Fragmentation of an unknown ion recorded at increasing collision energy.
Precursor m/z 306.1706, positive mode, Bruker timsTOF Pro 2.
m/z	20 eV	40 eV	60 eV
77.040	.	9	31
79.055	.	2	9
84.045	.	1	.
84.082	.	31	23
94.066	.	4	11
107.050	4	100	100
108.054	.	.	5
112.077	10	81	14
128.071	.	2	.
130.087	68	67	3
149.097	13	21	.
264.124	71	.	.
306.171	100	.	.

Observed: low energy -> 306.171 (C17H24NO4+) base peak; high energy -> 107.050 (C7H7O+) base peak.
The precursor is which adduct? [M+H]+. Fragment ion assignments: 264.124 C14H18NO4+, 149.097 C10H13O+, 130.087 C6H12NO2+, 112.077 C6H10NO+, 107.050 C7H7O+, 94.066 C6H8N+, 84.082 C5H10N+, 77.040 C6H5+. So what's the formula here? C17H23NO4. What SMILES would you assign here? c1c(CC(=O)N2CCC(C(=O)O)CC2)cccc1OC(C)C.
